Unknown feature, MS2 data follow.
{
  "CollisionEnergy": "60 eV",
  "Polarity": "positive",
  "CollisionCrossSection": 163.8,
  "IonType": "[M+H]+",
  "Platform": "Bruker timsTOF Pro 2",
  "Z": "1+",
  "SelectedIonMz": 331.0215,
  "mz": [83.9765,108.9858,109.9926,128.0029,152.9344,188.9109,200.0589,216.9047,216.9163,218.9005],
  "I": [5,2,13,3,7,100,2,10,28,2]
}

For [M+H]+ the neutral molecule weighs 331.0215 - 1.0073 = 330.0142.
Elemental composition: C13H16BrClN2O, +2.3 ppm, RDBE 6.
Peak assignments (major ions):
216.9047 C7H3BrClO+, loss of C6H14N2
188.9109 C6H3BrCl+, loss of C7H14N2O
152.9344 C6H2Br+, loss of C7H15ClN2O
109.9926 C6H3Cl+, loss of C7H14BrN2O
Annotation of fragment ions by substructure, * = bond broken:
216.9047 *C(=O)c1cc(Cl)ccc1Br
188.9109 *c1cc(Cl)ccc1Br
152.9344 *c1ccc(Br)c(*)c1
109.9926 *c1ccc(Cl)cc1*
On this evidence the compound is 1-[1-(2-bromo-5-chlorobenzoyl)piperidin-4-yl]methanamine (C13H16BrClN2O), SMILES NCC1CCN(C(=O)c2cc(Cl)ccc2Br)CC1.
